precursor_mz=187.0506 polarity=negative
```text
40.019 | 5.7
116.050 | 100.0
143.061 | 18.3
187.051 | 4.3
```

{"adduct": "[M-H]-", "formula": "C10H8N2O2", "fragments": "143.061 C9H7N2-", "neutral_losses": "CO2 (carbon dioxide) to 143.061", "rdbe": "8", "smiles": "O=C(O)c1ccccc1-n1cccn1", "name": "2-(1H-pyrazol-1-yl)benzoic acid", "instrument": "Orbitrap ID-X", "collision_energy": "merged NCE 15/20/60"}
